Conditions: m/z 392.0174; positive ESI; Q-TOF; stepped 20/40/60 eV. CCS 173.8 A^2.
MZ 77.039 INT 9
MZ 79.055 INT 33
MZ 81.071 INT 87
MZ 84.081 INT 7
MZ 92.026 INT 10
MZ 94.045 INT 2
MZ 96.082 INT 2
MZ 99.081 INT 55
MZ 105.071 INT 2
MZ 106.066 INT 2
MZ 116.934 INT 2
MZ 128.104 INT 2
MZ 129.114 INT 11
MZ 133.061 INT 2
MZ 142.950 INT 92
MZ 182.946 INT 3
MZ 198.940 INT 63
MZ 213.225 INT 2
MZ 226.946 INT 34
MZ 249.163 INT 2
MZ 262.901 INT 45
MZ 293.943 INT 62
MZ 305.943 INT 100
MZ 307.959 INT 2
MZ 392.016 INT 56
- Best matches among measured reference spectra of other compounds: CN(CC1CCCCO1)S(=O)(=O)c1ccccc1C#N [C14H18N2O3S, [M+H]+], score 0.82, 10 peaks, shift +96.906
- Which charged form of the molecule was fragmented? [M+H]+
- Anyone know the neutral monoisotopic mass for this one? 391.0089
- Deduce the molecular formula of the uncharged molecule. C14H18BrNO5S
- Diagnostic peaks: 77.039 = phenyl
- Double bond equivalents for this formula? 6
- Compound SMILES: CN(CC1CCCOC1)S(=O)(=O)c1ccc(C(=O)O)cc1Br
